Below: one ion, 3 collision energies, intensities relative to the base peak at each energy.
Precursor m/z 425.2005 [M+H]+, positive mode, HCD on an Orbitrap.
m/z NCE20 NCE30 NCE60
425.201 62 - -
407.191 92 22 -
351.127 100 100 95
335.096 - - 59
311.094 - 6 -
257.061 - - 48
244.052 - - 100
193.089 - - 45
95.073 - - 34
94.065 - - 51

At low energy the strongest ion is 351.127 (C21H20ClN2O+), but at high energy 244.052 (C14H11ClNO+) outgrows it.
FRAGMENTS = 351.127 C21H20ClN2O+, 335.096 C20H16ClN2O+, 244.052 C14H11ClNO+
FORMULA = C25H29ClN2O2
SMILES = COc1ccccc1-n1nc(C2CC(C)(C)OC(C)(C)C2)cc1-c1ccc(Cl)cc1
NAME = Cav 2.2 blocker 1
